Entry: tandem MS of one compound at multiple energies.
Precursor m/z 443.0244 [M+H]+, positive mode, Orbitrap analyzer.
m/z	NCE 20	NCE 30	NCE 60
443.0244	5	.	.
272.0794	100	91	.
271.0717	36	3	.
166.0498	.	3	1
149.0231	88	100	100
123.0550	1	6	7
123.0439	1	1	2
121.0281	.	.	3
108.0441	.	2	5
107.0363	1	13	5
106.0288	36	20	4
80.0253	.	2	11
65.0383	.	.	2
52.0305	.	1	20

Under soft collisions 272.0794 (C14H12N2O4+) leads; under hard collisions 149.0231 (C8H5O3+) leads.
- Based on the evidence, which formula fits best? C20H15BrN2O5
- Structure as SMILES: O=C(NN=Cc1ccc(COc2ccc(Br)cc2)o1)c1ccc2c(c1)OCO2
